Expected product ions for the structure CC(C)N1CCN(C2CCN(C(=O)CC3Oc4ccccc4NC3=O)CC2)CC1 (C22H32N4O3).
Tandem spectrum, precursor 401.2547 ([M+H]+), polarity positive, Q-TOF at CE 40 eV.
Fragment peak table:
strong (>30%): 84.0811 [C5H10N+] 129.1393 [C7H17N2+] 148.0400 [C8H6NO2+] 190.0507 [C10H8NO3+] 401.2560 [C22H33N4O3+]
medium (5-30%): 87.0920 [C4H11N2+] 120.0451 [C7H6NO+] 141.1393 [C8H17N2+] 166.0869 [C9H12NO2+] 212.2131 [C12H26N3+] 292.2032 [C16H26N3O2+] 318.1823 [C17H24N3O3+] 359.2083 [C19H27N4O3+]
weak (<5%): 126.1156 [C7H14N2+] 167.1548 [C10H19N2+] 172.0398 [C10H6NO2+] 181.1705 [C11H21N2+] 273.1242 [C15H17N2O3+] 276.1356 [C14H18N3O3+] 383.2457 [C22H31N4O2+]
CCS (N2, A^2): 192.9
